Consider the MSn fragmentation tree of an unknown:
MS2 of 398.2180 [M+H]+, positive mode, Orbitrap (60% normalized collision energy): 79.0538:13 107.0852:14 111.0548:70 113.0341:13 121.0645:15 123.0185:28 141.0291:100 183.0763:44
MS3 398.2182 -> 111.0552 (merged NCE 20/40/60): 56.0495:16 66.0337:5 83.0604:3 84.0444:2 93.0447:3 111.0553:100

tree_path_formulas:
C21H28N5O3+ -(C16H21N3O2)-> C5H7N2O+
Neutral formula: C21H27N5O3. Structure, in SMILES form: C(=O)(c1ccc(=O)n(C(C)C)n1)N1CC2CCCC2(COc2ncc(C)cn2)C1.
